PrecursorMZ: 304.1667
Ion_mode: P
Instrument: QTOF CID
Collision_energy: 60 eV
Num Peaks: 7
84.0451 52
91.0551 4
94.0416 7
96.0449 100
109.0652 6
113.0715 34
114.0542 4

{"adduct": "[M+H]+", "precursor_ion": "C16H22N3O3+", "fragments": "114.0542 C5H8NO2+, 113.0715 C5H9N2O+, 109.0652 C7H9O+, 96.0449 C5H6NO+, 94.0416 C4H4N3+, 91.0551 C7H7+, 84.0451 C4H6NO+", "formula": "C16H21N3O3", "rdbe": "8", "smiles": "Cc1cc(CNC(=O)NCC(C)Oc2ccccc2C)no1", "name": "3-[(5-methyl-1,2-oxazol-3-yl)methyl]-1-[2-(2-methylphenoxy)propyl]urea"}
